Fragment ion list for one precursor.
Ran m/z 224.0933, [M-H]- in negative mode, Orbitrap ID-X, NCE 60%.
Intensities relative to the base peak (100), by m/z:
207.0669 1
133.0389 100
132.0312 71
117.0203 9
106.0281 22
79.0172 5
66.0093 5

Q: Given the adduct [M-H]-, what is the neutral mass? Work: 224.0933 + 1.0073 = 225.1006 Da.
Searched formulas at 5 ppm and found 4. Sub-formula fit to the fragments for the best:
C11H15NO4 +2.1 ppm, 0%
C8H16FNO5 -3.0 ppm, 1%
C12H11N5 -3.9 ppm, 100%
C12H11N5 explains m/z 132.0312 as C5H2N5-, a fragment for which C8H16FNO5 has no subformula.
The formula C12H11N5 best accounts for the observed fragments, at -3.9 ppm and RDBE 10.
Fragment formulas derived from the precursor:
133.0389 C5H3N5-, loss of C7H7
132.0312 C5H2N5-, loss of toluene (C7H8)
117.0203 C5HN4-, loss of C7H9N
Structural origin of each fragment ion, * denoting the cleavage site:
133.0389 *Nc1ncnc2nc[nH]c12
132.0312 *Nc1ncnc2nc[nH]c12
117.0203 *c1ncnc2nc[nH]c12
Identified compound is 6-Benzylaminopurine; C12H11N5; c1ccc(CNc2ncnc3nc[nH]c23)cc1
Compound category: Organoheterocyclic compounds > Imidazopyrimidines > Purines and purine derivatives
